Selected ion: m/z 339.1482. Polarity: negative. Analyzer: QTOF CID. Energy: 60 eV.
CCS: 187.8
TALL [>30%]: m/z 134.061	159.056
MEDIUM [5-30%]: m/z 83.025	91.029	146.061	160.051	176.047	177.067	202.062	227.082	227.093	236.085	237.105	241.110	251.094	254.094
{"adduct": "[M-H]-", "neutral_mass": "340.1535", "formula": "C18H20N4O3", "fragments": "241.110 C13H13N4O-; 227.093 C12H11N4O-; 227.082 C13H11N2O2-; 160.051 C8H6N3O-; 159.056 C9H7N2O-; 134.061 C8H8NO-; 91.029 C5H3N2-; 83.025 C3H3N2O-", "rdbe": "11", "smiles": "Cc1nnc(C23CCC2CCN3C(=O)c2ccc(C3CC3)nc2O)o1"}
